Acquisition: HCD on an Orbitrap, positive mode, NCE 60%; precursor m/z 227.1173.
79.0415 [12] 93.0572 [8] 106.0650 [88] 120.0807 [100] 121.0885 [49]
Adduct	[M+H]+
Formula	C14H14N2O
Fragments	121.0885 C8H11N+, 120.0807 C8H10N+, 106.0650 C7H8N+
Class	Carbonyl compounds
Smiles	c1(C(=O)C(C)(C)c2cccnc2)cccnc1
Name	metyrapone
